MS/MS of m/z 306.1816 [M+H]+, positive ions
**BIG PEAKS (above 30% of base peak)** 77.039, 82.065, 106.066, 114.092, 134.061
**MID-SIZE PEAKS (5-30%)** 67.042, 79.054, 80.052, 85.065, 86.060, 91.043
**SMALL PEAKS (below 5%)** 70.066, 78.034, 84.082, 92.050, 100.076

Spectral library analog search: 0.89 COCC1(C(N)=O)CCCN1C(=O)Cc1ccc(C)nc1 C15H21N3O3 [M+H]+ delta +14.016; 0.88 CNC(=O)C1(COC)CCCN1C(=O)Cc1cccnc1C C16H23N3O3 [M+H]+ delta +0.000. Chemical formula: C16H23N3O3. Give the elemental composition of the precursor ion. C16H24N3O3+. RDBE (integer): 7. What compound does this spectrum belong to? 2-(methoxymethyl)-N-methyl-1-[2-(6-methylpyridin-3-yl)acetyl]pyrrolidine-2-carboxamide. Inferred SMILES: N(C)C(=O)C1(COC)CCCN1C(=O)Cc1ccc(C)nc1. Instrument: Bruker timsTOF Pro 2. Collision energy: 60 eV. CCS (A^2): 173.7.
